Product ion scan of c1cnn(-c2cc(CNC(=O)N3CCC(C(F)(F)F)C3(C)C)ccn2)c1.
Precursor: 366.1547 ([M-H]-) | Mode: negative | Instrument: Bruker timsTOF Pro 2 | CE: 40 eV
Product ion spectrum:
mz,intensity,formula
144.0569,100,C8H6N3-
126.0726,22,C7H9FN-
199.0624,18,C10H7N4O-
106.0663,6,C7H8N-
306.1346,4,C17H16N5O-
172.0530,3,
67.0301,2,C3H3N2-
